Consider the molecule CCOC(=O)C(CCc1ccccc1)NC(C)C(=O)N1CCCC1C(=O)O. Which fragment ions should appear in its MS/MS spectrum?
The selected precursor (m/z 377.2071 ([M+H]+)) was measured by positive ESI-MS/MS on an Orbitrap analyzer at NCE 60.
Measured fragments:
m/z: 44.0493; 45.0333; 56.0492; 91.0539; 102.0547; 117.0696; 130.0861; 160.1120
I: 122; 97; 325; 733; 205; 999; 167; 222
label: C2H6N+; C2H5O+; C3H6N+; C7H7+; C4H8NO2+; C9H9+; C6H12NO2+; C11H14N+
